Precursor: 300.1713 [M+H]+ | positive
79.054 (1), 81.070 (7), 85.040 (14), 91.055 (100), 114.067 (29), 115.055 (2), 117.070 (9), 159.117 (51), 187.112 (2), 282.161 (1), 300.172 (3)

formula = C17H21N3O2
fragments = 159.117 C12H15+, 114.067 C4H8N3O+, 91.055 C7H7+
rdbe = 9
smiles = Cc1nnc(CNC(=O)C2CCC(c3ccccc3)CC2)o1
name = N-[(5-methyl-1,3,4-oxadiazol-2-yl)methyl]-4-phenylcyclohexane-1-carboxamide
instrument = Bruker timsTOF Pro 2
collision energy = stepped 20/40/60 eV
ccs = 180.4
